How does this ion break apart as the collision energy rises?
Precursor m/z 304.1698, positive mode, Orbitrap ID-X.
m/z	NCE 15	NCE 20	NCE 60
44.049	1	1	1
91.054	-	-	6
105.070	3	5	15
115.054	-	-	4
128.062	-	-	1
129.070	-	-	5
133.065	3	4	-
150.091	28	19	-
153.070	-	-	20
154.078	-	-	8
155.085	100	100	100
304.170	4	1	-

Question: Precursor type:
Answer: [M+H]+
Question: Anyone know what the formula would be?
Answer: C21H21NO
Question: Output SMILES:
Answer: CC(NC(=O)CCc1ccccc1)c1ccc2ccccc2c1
Question: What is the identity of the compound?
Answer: N-[1-(2-naphthyl)ethyl]-3-phenylpropanamide
